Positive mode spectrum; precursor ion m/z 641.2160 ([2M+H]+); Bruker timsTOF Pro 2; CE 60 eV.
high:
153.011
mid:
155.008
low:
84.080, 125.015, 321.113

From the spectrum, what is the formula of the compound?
C15H17ClN4O2
Label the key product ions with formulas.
153.011 C8H6ClO+
Diagnostic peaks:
84.080 = tetrahydropyridinium (piperidine type)
Which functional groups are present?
amide; benzene ring; piperidine; aryl chloride
Propose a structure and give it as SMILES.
Cc1ccc(C(=O)N2CCCCC2c2nc(=O)[nH][nH]2)c(Cl)c1
Which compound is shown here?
5-[1-(2-chloro-4-methylbenzoyl)piperidin-2-yl]-2,3-dihydro-1H-1,2,4-triazol-3-one
